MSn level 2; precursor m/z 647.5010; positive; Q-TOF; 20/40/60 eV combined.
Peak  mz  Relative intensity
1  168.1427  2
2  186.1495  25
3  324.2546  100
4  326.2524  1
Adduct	[2M+H]+
Neutral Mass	323.2460
Formula	C19H33NO3
Fragments	324.2546 C19H34NO3+, 186.1495 C10H20NO2+
Groups	amide, alcohol, piperidine
Smiles	CC1CCCCC1CC(=O)N1CC2(CCOCC2)CCC1CO
Name	1-[3-(hydroxymethyl)-9-oxa-2-azaspiro[5.5]undecan-2-yl]-2-(2-methylcyclohexyl)ethan-1-one
